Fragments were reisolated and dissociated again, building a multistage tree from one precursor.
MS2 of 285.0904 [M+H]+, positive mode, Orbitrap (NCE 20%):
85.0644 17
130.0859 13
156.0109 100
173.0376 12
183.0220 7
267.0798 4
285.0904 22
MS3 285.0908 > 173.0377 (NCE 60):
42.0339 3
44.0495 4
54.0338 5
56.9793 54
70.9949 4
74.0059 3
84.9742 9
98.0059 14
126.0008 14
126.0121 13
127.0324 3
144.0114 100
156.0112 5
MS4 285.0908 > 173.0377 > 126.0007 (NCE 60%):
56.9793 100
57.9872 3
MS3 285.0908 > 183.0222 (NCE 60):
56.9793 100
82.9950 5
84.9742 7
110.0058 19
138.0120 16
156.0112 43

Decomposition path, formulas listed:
C12H17N2O4S+ -(C6H8O2)-> C6H9N2O2S+ -(CH5NO)-> C5H4NOS+
C12H17N2O4S+ -(C5H10O2)-> C7H7N2O2S+
Q: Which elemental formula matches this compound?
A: C12H16N2O4S
Q: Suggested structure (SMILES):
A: O=C(O)c1csc(CCNC(=O)C2CCCCO2)n1
